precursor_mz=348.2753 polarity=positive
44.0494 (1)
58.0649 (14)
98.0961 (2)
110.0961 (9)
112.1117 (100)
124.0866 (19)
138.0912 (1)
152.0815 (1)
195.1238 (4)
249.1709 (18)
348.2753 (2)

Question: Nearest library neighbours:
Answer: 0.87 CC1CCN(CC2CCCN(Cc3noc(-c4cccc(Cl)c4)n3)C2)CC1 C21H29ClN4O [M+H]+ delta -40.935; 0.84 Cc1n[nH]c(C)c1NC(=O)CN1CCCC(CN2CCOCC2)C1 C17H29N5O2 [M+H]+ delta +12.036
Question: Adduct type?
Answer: [M+H]+
Question: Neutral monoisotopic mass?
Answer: 347.2685
Question: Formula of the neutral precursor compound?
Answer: C19H33N5O
Question: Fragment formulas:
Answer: 249.1709 C13H21N4O+; 195.1238 C9H15N4O+; 124.0866 C6H10N3+; 112.1117 C7H14N+; 110.0961 C7H12N+; 58.0649 C3H8N+
Question: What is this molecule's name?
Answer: 2-{3-[(azepan-1-yl)methyl]piperidin-1-yl}-N-(1,3-dimethyl-1H-pyrazol-5-yl)acetamide
Question: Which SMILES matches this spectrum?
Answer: Cc1cc(NC(=O)CN2CCCC(CN3CCCCCC3)C2)n(C)n1
Question: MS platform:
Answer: Orbitrap ID-X
Question: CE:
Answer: 45% (normalized)
